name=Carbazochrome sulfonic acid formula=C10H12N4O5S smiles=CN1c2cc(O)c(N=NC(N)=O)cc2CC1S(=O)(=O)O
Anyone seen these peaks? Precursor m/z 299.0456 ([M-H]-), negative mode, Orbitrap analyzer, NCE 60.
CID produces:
79.9567:185 80.9645:999 131.0368:88
